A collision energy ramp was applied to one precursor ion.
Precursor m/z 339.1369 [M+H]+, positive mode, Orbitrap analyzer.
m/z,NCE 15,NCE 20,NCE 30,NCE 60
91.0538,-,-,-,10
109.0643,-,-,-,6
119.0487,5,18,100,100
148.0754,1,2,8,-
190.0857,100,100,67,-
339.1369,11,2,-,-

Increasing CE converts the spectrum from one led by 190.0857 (C11H12NO2+) to one led by 119.0487 (C8H7O+).
1. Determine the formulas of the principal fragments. 190.0857 C11H12NO2+; 119.0487 C8H7O+
2. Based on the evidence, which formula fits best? C16H22N2O4S
3. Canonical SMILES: CSCCC(NC(=O)CCNC(=O)c1ccc(C)cc1)C(=O)O
